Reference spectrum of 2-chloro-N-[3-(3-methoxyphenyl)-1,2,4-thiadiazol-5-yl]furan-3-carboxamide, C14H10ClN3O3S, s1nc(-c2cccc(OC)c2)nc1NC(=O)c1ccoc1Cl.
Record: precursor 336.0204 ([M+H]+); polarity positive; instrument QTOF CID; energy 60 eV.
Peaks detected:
72.9854 16;
86.9642 32;
100.9797 7;
128.9745 100;
132.9522 3;
134.0612 2
Ion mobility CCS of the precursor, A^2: 173.2
